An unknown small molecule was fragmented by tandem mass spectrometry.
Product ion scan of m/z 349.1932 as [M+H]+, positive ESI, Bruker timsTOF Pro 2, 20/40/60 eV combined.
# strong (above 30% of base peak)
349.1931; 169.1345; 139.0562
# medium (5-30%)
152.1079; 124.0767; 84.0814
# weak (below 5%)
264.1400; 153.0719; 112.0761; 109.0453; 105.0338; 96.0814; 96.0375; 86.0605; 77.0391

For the [M+H]+ case the neutral comes to 349.1932 - 1.0073 = 348.1859 Da.
Of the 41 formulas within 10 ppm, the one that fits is C19H25FN2O3 (+2.9 ppm, RDBE 8).
Identify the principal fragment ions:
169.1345 C9H17N2O+, loss of C10H9FO2
139.0562 C8H8FO+, loss of C11H18N2O2
84.0814 C5H10N+, loss of C14H16FNO3; tetrahydropyridinium (piperidine type)
The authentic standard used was 1-{1-[3-(3-fluoro-4-methoxyphenyl)propanoyl]piperidin-4-yl}pyrrolidin-2-one, C19H25FN2O3, SMILES COc1ccc(CCC(=O)N2CCC(N3CCCC3=O)CC2)cc1F.
